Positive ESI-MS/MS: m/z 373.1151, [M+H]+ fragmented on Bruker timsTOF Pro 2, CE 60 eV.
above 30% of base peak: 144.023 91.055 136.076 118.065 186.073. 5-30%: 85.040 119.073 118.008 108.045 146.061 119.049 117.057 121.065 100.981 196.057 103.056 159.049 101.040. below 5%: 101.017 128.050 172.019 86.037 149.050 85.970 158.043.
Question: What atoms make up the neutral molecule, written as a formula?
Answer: C15H18F2N4O3S
Question: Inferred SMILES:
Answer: CCCn1c(O)nnc1SC(C)C(=O)Nc1ccc(OC(F)F)cc1
